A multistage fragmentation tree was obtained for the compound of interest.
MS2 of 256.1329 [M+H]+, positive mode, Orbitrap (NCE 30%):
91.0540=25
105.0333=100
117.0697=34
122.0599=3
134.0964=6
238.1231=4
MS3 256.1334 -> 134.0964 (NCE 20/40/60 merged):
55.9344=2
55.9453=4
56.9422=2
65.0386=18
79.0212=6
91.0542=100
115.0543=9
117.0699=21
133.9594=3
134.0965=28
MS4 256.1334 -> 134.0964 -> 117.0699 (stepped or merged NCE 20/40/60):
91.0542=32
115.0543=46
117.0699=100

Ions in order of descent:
C16H18NO2+ -(C7H6O2)-> C9H12N+ -(H3N)-> C9H9+
1. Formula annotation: C16H17NO2
2. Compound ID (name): N-benzoylphenylalaninol
3. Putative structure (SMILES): O=C(NC(CO)Cc1ccccc1)c1ccccc1
